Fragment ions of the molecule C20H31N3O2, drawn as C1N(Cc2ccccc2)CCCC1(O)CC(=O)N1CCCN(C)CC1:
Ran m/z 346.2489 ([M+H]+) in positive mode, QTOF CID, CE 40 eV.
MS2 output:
91.0545 : 68; 96.0812 : 3; 115.1235 : 10; 123.0679 : 8; 186.1283 : 100; 188.1415 : 4; 190.1228 : 3; 214.1229 : 20; 216.1375 : 4; 221.1649 : 3
232.1332 : 4; 328.2387 : 9
